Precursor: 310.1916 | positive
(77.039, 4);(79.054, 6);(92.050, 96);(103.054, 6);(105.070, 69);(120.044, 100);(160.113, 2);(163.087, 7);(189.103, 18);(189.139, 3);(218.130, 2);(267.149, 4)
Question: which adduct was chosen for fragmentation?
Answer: [M+H]+
Question: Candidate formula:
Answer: C19H23N3O
Question: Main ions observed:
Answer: 189.103 C11H13N2O+, 163.087 C9H11N2O+, 120.044 C7H6NO+, 105.070 C8H9+, 92.050 C6H6N+
Question: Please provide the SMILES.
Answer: Cc1cncc(C(=O)N2CCN(CCc3ccccc3)CC2)c1
Question: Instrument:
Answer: Bruker timsTOF Pro 2
Question: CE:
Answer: 40 eV
Question: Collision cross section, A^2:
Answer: 181.0
